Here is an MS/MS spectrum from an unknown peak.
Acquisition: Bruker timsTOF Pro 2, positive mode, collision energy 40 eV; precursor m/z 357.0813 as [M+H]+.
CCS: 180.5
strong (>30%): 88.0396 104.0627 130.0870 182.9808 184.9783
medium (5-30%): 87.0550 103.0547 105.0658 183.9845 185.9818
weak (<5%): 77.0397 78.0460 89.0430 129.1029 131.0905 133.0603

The [M+H]+ assignment implies a neutral mass of 357.0813 - 1.0073 = 356.0740 Da.
The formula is C15H21BrN2O3 (+1.3 ppm, RDBE 6).
Proposed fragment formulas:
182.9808 C8H8Br+, loss of C7H14N2O3
130.0870 C6H12NO2+, loss of C9H10BrNO
104.0627 C8H8+, loss of C7H14BrN2O3
88.0396 C3H6NO2+, loss of C12H16BrNO
87.0550 C3H7N2O+, loss of C12H15BrO2
Product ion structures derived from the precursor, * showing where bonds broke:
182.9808 *C(C)c1ccc(Br)cc1
130.0870 *CN(CC(=O)O)C(C)C
104.0627 *c1ccc(C(*)C)cc1
88.0396 *CN(*)CC(=O)O
Final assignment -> 2-[({[1-(4-bromophenyl)ethyl]carbamoyl}methyl)(propan-2-yl)amino]acetic acid, C15H21BrN2O3, CC(NC(=O)CN(CC(=O)O)C(C)C)c1ccc(Br)cc1
Note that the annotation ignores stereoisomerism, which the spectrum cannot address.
